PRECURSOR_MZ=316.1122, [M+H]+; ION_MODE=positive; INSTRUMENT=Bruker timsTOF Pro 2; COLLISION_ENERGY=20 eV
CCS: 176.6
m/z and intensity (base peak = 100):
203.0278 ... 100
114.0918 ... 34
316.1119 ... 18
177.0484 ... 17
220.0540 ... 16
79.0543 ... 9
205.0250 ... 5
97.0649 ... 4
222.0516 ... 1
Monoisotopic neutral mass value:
315.1041
Which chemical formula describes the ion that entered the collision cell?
C16H18N3O2S+
Which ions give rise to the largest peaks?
220.0540 C10H10N3OS+; 203.0278 C10H7N2OS+; 177.0484 C9H9N2S+; 114.0918 C6H12NO+; 97.0649 C6H9O+; 79.0543 C6H7+
Label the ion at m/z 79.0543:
C6H7+
Loss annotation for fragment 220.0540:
C6H8O
Formula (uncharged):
C16H17N3O2S
RDBE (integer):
10
What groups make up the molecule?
alcohol, urea, benzene ring
Proposed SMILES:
O=C(Nc1cc(-c2ccccc2)ns1)NC1C=CC(CO)C1
